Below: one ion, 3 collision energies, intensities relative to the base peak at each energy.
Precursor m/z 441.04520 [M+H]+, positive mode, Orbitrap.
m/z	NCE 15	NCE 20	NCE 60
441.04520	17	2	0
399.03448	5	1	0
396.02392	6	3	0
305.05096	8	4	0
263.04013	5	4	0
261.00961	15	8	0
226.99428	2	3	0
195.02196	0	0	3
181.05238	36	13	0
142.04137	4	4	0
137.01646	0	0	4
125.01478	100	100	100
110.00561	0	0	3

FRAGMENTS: 261.00961 C9H10ClN2O3S+, 181.05238 C9H10ClN2+, 125.01478 C7H6Cl+
FORMULA: C17H17ClN4O4S2
SMILES: Cc1nc(-c2cc(S(=O)(=O)NCC(=O)NCc3ccccc3Cl)c(C)s2)no1
NAME: N-[(2-CHLOROPHENYL)METHYL]-2-[2-METHYL-5-(5-METHYL-1,2,4-OXADIAZOL-3-YL)THIOPHENE-3-SULFONAMIDO]ACETAMIDE
